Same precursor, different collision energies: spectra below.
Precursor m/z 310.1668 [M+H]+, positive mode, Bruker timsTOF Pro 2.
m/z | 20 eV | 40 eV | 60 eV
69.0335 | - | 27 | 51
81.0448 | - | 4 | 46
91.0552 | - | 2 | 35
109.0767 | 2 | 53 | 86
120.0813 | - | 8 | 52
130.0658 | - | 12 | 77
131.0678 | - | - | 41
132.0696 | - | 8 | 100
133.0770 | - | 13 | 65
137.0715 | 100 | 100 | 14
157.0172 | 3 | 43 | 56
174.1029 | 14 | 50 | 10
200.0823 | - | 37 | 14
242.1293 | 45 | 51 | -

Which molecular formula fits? C17H19N5O
Which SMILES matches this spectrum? Cc1ccccc1-n1nccc1NC(=O)CCCn1cccn1
